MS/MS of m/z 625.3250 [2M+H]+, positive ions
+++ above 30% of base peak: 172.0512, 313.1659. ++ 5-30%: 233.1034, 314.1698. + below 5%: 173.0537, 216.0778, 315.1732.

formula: C17H20N4O2
fragments: 313.1659 C17H21N4O2+; 233.1034 C11H13N4O2+; 216.0778 C11H10N3O2+; 172.0512 C9H6N3O+
groups: amide; benzene ring; morpholine
name: 9-[3-(1H-1,2,4-triazol-5-yl)benzoyl]-6-oxa-9-azaspiro[4.5]decane
smiles: O=C(c1cccc(-c2ncn[nH]2)c1)N1CCOC2(CCCC2)C1
instrument: Bruker timsTOF Pro 2
collision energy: stepped 20/40/60 eV
ccs: 248.6
